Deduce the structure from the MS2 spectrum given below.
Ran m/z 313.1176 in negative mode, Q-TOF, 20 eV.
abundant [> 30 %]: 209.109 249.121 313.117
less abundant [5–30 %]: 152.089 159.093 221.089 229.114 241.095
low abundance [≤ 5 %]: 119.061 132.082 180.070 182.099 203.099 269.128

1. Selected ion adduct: [M-H]-
2. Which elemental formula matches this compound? C15H17F3N2O2
3. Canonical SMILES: O=C(O)c1cccnc1N1CCC(C(F)(F)F)C2(CCC2)C1
